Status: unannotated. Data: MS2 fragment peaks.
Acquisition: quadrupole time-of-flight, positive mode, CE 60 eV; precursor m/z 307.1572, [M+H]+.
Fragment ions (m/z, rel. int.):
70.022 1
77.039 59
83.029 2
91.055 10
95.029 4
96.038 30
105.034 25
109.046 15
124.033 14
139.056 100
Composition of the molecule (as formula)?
C15H19FN4O2
Structure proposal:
c1c(CN2CCOC(c3nncn3C)C2)ccc(OC)c1F
